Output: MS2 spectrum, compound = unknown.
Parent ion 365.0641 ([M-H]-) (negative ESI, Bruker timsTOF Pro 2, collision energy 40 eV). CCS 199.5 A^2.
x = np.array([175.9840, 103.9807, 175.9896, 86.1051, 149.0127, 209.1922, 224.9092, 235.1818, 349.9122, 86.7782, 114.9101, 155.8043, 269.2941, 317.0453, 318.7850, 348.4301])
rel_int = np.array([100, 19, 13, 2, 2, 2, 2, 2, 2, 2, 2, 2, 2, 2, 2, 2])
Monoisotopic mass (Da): 366.0708. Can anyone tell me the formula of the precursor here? C16H17N2O4S2-. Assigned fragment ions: 175.9840 C5H6NO2S2-. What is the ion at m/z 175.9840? C5H6NO2S2-. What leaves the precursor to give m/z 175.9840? C11H11NO2. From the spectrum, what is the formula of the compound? C16H18N2O4S2. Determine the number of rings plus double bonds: 9. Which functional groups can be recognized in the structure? amide; sulfonamide; benzene ring; thiophene. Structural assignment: Cc1cc(S(N)(=O)=O)sc1C(=O)Nc1ccc(OCC2CC2)cc1.
